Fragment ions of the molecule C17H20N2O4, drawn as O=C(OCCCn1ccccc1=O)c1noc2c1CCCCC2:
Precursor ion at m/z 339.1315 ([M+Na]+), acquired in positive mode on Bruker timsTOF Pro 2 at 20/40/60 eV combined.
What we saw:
78.034 -- 3 C5H4N+ | 80.049 -- 11 C5H6N+ | 108.045 -- 16 C6H6NO+ | 136.076 -- 100 C8H10NO+ | 339.132 -- 28 C17H20N2NaO4+
